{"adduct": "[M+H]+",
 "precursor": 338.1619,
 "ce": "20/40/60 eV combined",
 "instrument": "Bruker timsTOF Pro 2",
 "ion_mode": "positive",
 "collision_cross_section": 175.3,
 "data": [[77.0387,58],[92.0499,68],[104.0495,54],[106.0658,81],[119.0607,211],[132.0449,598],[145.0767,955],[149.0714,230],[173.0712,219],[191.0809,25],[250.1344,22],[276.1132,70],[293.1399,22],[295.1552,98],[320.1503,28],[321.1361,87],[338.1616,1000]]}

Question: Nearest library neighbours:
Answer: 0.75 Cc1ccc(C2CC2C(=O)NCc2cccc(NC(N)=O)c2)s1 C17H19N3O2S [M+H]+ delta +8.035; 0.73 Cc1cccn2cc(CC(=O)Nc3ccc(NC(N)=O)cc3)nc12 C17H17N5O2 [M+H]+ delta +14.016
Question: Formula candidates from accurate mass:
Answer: C13H22F3N5S (-0.5 ppm), C18H19N5O2 (+2.2 ppm), C15H25F2NO3S (+6.8 ppm), C13H17F2N9 (-8.5 ppm); 37 CHNOPSFCl formulas within 10 ppm
Question: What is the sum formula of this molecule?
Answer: C18H19N5O2
Question: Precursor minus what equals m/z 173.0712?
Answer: C8H11N3O
Question: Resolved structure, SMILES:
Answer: Cc1cccn2cc(CC(=O)NCc3cccc(NC(N)=O)c3)nc12
